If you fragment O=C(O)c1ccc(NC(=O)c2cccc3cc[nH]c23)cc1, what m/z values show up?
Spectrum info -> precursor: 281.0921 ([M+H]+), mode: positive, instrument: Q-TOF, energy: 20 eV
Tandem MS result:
116.049 55 C8H6N+
118.067 79 C8H8N+
120.045 118 C7H6NO+
144.045 999 C9H6NO+
281.092 29 C16H13N2O3+
